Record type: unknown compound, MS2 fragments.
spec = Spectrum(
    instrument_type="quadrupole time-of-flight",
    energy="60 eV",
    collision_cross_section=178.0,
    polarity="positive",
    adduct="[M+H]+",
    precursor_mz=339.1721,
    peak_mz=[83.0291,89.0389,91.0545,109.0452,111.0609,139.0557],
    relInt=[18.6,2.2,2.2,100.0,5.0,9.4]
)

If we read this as [M+H]+, the neutral should be 339.1721 - 1.0073 = 338.1648 Da.
Accurate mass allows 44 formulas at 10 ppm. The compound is C17H23FN2O4 (+1.9 ppm, 7 rings plus double bonds).
Interpreting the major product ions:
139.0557 C8H8FO+, loss of C9H16N2O3
111.0609 C7H8F+, loss of C10H16N2O4
109.0452 C7H6F+, loss of C10H18N2O4; fluorobenzyl
83.0291 C5H4F+, loss of C12H20N2O4
Substructure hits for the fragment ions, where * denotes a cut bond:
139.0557 *Cc1cc(F)ccc1OC
111.0609 *Cc1cc(F)ccc1*
109.0452 *Cc1cc(F)ccc1*
Taken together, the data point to CCC(C(=O)O)C(=O)N1CCN(Cc2cc(F)ccc2OC)CC1 (C17H23FN2O4).
Stereochemistry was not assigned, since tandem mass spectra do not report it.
